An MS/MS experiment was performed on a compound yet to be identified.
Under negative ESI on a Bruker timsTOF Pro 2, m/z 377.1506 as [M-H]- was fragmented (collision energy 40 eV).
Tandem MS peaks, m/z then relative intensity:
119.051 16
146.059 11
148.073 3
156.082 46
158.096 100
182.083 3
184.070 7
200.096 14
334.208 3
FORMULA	C22H22N2O4
GROUPS	carboxylic acid; amide; benzene ring; indole
SMILES	CCc1cccc2c(CC(=O)NC(C(=O)O)c3ccc4c(c3)CCO4)c[nH]c12
